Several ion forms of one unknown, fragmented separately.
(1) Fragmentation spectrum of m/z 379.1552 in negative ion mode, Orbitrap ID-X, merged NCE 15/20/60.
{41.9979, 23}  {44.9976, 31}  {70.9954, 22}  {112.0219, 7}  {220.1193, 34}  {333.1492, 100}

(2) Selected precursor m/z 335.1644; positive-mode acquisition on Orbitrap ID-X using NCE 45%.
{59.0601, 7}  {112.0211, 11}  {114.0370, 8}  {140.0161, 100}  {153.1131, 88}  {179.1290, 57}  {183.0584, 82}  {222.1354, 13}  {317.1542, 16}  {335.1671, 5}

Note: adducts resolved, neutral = 334.1570 from 379.1552 as [M+HCOO]-; 334.1571 from 335.1644 as [M+H]+.
formula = C15H22N6OS
fragments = from the [M+HCOO]- precursor, 333.1492 C15H21N6OS-, 220.1193 C10H14N5O-, 112.0219 C5H6NS-, 41.9979 CNO-
smiles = CCNc1cc(NCCNC(=O)c2sc(C)nc2C)nc(C)n1
